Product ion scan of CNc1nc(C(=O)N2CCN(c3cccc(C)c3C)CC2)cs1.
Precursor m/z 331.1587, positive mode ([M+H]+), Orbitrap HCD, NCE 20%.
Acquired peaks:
159.022:23
182.038:9 [C7H8N3OS+]
184.054:100 [C7H10N3OS+]
189.139:3 [C12H17N2+]
210.070:23 [C9H12N3OS+]
241.133:5
288.117:52 [C15H18N3OS+]
331.159:81 [C17H23N4OS+]
